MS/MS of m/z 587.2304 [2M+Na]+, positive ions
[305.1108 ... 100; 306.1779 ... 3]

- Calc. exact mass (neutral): 282.1202
- Give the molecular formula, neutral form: C14H19FN2OS
- Formula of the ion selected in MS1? C28H38F2N4NaO2S2+
- Instrument: Bruker timsTOF Pro 2
- Which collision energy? 40 eV
- Collision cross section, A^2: 238.6
